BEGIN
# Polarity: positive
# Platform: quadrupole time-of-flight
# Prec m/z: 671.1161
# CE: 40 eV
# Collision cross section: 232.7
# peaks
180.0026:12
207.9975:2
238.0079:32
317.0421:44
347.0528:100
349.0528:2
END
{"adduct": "[2M+Na]+", "formula": "C16H14F2O3S", "precursor_ion": "C32H28F4NaO6S2+", "smiles": "S(=O)(Cc1cccc(F)c1)Cc1cc(F)cc2c1OCOC2"}
